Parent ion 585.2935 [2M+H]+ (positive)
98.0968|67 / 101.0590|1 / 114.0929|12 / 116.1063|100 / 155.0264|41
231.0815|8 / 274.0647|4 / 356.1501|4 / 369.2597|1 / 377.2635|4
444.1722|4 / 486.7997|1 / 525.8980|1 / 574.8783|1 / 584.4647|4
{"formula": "C15H20N2O4", "precursor_ion": "C30H41N4O8+", "fragments": "116.1063 C6H14NO+; 114.0929 C6H12NO+; 98.0968 C6H12N+", "smiles": "CC1C(O)CCCN1C(=O)NCc1cccc(C(=O)O)c1", "name": "rac-3-({[(2R,3R)-3-hydroxy-2-methylpiperidine-1-carbonyl]amino}methyl)benzoic acid", "instrument": "Bruker timsTOF Pro 2", "collision_energy": "60 eV", "ccs": "230.3"}
